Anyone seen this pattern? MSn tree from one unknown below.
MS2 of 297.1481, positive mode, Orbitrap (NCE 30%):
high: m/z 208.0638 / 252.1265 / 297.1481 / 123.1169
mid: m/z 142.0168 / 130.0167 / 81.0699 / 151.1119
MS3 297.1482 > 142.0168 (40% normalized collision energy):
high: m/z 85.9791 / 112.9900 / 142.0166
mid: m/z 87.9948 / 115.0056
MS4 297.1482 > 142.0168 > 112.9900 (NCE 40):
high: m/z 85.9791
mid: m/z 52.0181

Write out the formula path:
C14H22ClN4O+ -(C9H17NO)-> C5H5ClN3+ -(CH3N)-> C4H2ClN2+
Adduct: [M+H]+
Formula: C14H21ClN4O
Smiles: CC(C)(CC1CCCN(c2ncncc2Cl)C1)C(N)=O
